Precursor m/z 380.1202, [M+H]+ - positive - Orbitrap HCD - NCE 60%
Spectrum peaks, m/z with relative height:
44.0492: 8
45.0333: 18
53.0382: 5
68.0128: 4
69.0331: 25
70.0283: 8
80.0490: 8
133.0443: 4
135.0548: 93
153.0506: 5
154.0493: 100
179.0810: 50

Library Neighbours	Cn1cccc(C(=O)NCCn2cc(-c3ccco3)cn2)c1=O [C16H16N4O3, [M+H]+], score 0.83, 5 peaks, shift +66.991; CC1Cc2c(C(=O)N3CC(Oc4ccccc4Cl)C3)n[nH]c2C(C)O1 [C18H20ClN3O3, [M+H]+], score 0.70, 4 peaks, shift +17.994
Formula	C18H16F3N3O3
Smiles	FC(F)(F)c1ccc(C2C(=O)NCCN2C(=O)c2cc(C3CC3)on2)cc1
